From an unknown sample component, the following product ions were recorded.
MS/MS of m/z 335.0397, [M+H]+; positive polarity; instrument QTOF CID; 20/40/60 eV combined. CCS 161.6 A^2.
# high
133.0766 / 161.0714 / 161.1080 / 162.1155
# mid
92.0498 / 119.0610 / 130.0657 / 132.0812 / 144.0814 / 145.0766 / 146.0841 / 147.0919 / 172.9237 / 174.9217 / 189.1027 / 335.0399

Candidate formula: C15H15BrN2O2. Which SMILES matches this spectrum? CN1CCCN(C(=O)c2occc2Br)c2ccccc21. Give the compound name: 1-(3-bromofuran-2-carbonyl)-5-methyl-2,3,4,5-tetrahydro-1H-1,5-benzodiazepine.
